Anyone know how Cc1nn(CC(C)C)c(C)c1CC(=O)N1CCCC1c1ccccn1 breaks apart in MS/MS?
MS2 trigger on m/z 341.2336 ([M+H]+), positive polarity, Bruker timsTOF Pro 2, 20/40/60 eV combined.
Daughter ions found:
68.050 (21) <C4H6N+>
70.066 (25) <C4H8N+>
80.050 (150) <C5H6N+>
109.076 (655) <C6H9N2+>
117.058 (40) <C8H7N+>
120.081 (77) <C8H10N+>
132.081 (83) <C9H10N+>
137.071 (61) <C7H9N2O+>
149.108 (497) <C9H13N2+>
165.139 (543) <C10H17N2+>
193.134 (67) <C11H17N2O+>
341.234 (999) <C20H29N4O+>
Collision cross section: 187.2
